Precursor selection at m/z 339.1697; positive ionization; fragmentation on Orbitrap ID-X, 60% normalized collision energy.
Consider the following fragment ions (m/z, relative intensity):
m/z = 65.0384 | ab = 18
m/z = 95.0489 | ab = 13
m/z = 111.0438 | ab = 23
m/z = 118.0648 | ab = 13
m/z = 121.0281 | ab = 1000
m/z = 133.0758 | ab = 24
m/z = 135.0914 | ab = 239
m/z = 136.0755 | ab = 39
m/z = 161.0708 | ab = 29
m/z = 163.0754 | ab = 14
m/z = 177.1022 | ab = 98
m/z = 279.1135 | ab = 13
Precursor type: [M+H]+. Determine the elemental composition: C20H22N2O3. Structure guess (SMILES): CC(=O)N1CCc2ccc(NC(=O)c3ccc(OC(C)C)cc3)cc21.
